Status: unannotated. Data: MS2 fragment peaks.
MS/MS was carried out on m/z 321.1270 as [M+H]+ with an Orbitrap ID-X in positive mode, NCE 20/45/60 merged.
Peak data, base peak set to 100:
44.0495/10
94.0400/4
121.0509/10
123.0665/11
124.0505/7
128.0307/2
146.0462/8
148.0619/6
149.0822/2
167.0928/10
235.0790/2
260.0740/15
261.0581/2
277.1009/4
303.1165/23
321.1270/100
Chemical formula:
C14H14F2N6O
Structure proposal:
c12nc(Nc3ccc(F)c(F)c3)nc(NCCO)c1cnn2C
